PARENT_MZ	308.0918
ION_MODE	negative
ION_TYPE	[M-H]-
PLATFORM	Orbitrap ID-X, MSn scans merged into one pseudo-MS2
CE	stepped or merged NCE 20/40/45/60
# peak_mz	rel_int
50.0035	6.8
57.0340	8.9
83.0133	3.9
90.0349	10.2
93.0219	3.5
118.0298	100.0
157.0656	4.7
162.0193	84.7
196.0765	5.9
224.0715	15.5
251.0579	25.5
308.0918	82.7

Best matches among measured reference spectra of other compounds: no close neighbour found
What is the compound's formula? C18H15NO4
Interpreted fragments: 251.0579 C15H9NO3-; 224.0715 C14H10NO2-; 162.0193 C8H4NO3-; 118.0298 C7H4NO-; 57.0340 C3H5O-
Any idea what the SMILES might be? CC(=O)CC(c1ccccc1)c1c(O)c2ncccc2oc1=O
